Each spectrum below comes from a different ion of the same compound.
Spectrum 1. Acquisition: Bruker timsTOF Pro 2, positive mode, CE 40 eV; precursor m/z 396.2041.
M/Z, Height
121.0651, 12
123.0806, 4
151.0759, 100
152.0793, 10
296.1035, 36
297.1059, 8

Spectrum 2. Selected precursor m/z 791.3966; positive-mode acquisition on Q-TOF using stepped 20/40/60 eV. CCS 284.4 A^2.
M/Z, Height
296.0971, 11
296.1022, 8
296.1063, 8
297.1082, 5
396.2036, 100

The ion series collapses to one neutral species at 395.1968 from 396.2041 as [M+H]+, 395.1947 from 791.3966 as [2M+H]+.
Formula	C21H25N5O3
Fragments	from the [M+H]+ precursor, 296.1035 C16H14N3O3+; 151.0759 C9H11O2+; 123.0806 C8H11O+; 121.0651 C8H9O+
Smiles	COc1ccc(Cn2ncc3cc(C(=O)N(C)C4CCNC4)cnc32)c(OC)c1
Name	1-[(2,4-dimethoxyphenyl)methyl]-N-methyl-N-(pyrrolidin-3-yl)-1H-pyrazolo[3,4-b]pyridine-5-carboxamide
